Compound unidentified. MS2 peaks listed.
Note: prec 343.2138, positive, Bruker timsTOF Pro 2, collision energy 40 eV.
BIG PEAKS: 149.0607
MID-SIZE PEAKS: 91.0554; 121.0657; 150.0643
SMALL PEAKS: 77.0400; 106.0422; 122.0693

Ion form [M+H]+; neutral M computed as 343.2138 - 1.0073 = 342.2065.
Candidates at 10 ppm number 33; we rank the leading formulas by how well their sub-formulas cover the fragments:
C16H27FN4O3 -0.6 ppm, 100%
C12H26N10S +0.8 ppm, 100%
C19H26N4O2 +2.8 ppm, 100%
C14H27ClN8 +5.3 ppm, 100%
C16H30N4O2S -7.1 ppm, 100%
Fragment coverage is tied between C19H26N4O2 and C12H26N10S; the assignment is C19H26N4O2 (+2.8 ppm, RDBE 9).
Given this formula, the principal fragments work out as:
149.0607 C9H9O2+, loss of C10H18N4
121.0657 C8H9O+, loss of C11H18N4O
91.0554 C7H7+, loss of C12H20N4O2
Confirmed: COc1cc(C(=O)N2CCC(c3nncn3C(C)C)CC2)ccc1C (C19H26N4O2).
